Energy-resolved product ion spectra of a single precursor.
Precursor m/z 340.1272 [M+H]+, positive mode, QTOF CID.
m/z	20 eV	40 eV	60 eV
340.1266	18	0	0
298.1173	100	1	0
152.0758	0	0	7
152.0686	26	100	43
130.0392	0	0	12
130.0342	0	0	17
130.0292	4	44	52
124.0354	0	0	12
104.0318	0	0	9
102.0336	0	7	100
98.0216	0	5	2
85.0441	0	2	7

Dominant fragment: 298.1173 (C14H15F3N3O+) at low energy, 102.0336 (C7H4N+) at high energy.
Question: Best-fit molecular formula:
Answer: C16H16F3N3O2
Question: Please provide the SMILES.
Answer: CC(=O)N1CC(NC(=O)c2cccc(C#N)c2)CCC1C(F)(F)F
